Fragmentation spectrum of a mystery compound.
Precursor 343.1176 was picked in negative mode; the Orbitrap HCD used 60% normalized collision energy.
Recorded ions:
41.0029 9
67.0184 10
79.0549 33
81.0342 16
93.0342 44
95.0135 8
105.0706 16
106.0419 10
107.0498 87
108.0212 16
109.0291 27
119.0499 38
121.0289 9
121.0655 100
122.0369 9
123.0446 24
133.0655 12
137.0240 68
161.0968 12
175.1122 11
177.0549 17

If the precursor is [M-H]-, then M = 343.1176 + 1.0073 = 344.1249 Da.
There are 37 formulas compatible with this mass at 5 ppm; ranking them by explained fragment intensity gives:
C19H20O6 -3.2 ppm, 100%
C17H19F3O4 +3.9 ppm, 100%
C15H16N6O4 +4.6 ppm, 100%
Candidate C19H20O6 preferred (-3.2 ppm, RDBE 10); candidates such as C17H19F3O4 achieve the same coverage only with more heteroatom kinds.
Which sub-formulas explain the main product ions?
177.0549 C10H9O3-, loss of C9H10O3
137.0240 C7H5O3-, loss of C12H14O3
123.0446 C7H7O2-, loss of C12H12O4
121.0655 C8H9O-, loss of C11H10O5
119.0499 C8H7O-, loss of C11H12O5
109.0291 C6H5O2-, loss of C13H14O4
107.0498 C7H7O-, loss of C12H12O5
93.0342 C6H5O-, loss of C13H14O5
79.0549 C6H7-, loss of C13H12O6
Rough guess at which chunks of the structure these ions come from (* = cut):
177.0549 *C(C)C1(*)CC(c2ccoc2)OC1=O
137.0240 *CC(OC(*)=O)c1ccoc1
109.0291 *CC(O*)c1ccoc1
93.0342 *CC(*)c1ccoc1
Can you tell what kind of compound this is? Organoheterocyclic compounds > Lactones > Gamma butyrolactones
Solution: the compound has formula C19H20O6 and SMILES CC1CC2(O)OC(=O)C3=C2C(CCC3)C12CC(c1ccoc1)OC2=O.
